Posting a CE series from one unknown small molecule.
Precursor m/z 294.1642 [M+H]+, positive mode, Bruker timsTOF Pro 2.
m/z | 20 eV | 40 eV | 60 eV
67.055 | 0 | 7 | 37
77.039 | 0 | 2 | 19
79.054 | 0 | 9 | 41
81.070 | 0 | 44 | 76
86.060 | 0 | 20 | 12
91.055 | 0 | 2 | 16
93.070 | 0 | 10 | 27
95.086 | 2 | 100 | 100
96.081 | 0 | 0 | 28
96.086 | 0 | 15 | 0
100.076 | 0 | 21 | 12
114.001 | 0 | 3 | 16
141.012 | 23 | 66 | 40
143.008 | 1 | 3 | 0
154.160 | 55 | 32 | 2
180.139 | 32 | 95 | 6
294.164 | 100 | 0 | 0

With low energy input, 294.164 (C15H24N3OS+) is the prominent product ion; with high energy input, 95.086 (C7H11+) is.
Main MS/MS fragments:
180.139 C11H18NO+; 154.160 C10H20N+; 141.012 C5H5N2OS+; 100.076 C5H10NO+; 96.081 C6H10N+; 95.086 C7H11+; 93.070 C7H9+; 91.055 C7H7+
Predicted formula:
C15H23N3OS
Tentative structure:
c1sc(NC(=O)N2CCCC3(CCCCC3)C2)nc1C
